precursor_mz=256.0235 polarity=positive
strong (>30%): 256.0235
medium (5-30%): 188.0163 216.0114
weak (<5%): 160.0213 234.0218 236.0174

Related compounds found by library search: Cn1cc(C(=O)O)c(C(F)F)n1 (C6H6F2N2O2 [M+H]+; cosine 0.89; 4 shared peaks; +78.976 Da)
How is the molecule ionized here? [M+H]+
Which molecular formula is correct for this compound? C11H7F2NO2S
Label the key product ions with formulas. 216.0114 C11H6NO2S+; 188.0163 C10H6NOS+
In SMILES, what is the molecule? O=C(O)c1sc(-c2ccccc2)nc1C(F)F
Which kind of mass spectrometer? Orbitrap ID-X
Which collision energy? 20% (normalized)
